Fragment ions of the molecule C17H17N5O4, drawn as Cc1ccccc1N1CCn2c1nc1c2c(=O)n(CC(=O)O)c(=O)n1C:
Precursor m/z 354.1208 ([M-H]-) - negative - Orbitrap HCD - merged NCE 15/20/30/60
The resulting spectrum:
strong (>30%): 131.0604 254.1028 [C13H12N5O-] 310.1291 [C16H16N5O2-]
medium (5-30%): 41.9979 [CNO-] 197.0818 225.0764 227.1285 253.1081 282.0977 [C14H12N5O2-] 282.1342 [C15H16N5O-] 296.1135 [C15H14N5O2-] 354.1190 [C17H16N5O4-]
